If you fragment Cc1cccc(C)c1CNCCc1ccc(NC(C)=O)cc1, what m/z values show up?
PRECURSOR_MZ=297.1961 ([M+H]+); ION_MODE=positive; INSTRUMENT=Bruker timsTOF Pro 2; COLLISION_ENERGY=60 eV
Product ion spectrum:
77.039 273
79.055 103
91.055 999
93.070 106
103.055 238
104.063 267
115.055 129
117.071 234
119.086 911
